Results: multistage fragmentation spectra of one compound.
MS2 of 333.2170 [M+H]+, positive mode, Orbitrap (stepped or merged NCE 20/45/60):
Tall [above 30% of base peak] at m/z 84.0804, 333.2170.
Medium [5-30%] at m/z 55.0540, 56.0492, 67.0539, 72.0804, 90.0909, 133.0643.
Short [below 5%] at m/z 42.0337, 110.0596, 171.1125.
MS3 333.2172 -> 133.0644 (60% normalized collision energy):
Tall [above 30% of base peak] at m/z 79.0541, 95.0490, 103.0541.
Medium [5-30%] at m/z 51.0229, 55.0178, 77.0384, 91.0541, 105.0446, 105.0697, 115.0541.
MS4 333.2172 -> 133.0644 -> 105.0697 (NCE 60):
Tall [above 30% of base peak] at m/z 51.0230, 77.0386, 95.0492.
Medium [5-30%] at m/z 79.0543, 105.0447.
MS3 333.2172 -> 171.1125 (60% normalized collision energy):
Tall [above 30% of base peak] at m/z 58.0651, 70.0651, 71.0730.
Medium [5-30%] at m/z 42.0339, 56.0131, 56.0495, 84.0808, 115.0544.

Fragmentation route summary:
C19H29N2O3+ -(C10H20N2O2)-> C9H9O+ -(CO)-> C8H9+
C19H29N2O3+ -(C11H14O)-> C8H15N2O2+
formula: C19H28N2O3
smiles: CN(CCCO)C1CCN(C(=O)C2(O)Cc3ccccc3C2)CC1
